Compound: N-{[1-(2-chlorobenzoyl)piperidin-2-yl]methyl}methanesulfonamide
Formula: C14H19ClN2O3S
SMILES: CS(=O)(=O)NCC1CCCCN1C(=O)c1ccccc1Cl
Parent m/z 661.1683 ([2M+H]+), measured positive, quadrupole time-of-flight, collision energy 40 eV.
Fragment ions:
strong (>30%): 138.994 331.087
weak (<5%): 236.084
